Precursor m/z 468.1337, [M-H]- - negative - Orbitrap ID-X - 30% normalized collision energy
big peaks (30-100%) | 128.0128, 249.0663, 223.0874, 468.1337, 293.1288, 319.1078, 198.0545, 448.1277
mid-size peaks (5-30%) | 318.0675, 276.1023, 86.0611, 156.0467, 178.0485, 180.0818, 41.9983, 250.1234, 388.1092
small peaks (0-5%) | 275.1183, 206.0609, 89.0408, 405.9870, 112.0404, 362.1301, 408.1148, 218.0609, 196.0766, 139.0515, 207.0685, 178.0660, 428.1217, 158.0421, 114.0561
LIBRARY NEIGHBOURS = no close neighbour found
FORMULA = C22H20F5N3O3
FRAGMENTS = 448.1277 C22H18F4N3O3-, 249.0663 C7H10F5N2O2-, 198.0545 C7H8F4NO-, 128.0128 C3H2F4N-, 86.0611 C4H8NO-
SMILES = CC(C)(C(=O)NCC(F)(F)C(F)(F)F)C(=O)NC1C(=O)Nc2ccccc2-c2ccccc21
